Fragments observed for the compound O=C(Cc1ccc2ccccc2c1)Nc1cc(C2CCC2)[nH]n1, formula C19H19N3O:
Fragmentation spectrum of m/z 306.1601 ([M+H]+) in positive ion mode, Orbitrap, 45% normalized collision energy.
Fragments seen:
peakList = {110.0711: (0.28, "C5H8N3+"), 138.1025: (0.27, "C7H12N3+"), 141.0698: (1.00, "C11H9+"), 164.0819: (0.03, "C8H10N3O+")}
